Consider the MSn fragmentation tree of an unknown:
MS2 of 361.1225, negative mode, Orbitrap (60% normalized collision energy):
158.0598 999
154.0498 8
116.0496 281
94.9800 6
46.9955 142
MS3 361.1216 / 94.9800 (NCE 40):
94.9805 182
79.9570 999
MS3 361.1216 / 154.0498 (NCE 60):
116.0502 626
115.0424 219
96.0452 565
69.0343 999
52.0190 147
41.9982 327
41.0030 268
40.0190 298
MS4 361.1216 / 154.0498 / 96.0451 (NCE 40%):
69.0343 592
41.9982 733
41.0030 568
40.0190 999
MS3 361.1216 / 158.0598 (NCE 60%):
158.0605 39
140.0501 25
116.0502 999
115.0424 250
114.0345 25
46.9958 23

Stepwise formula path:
C18H21N2O4S-, minus C11H13NOS gives C7H8NO3-, minus C2H2O2 gives C5H6NO-
ADDUCT: [M-H]-
FORMULA: C18H22N2O4S
SMILES: CSCCC(NC(=O)CCn1cc(C(C)=O)c2ccccc21)C(=O)O
NAME: (2S)-2-[3-(3-acetylindol-1-yl)propanoylamino]-4-methylsulfanylbutanoic acid
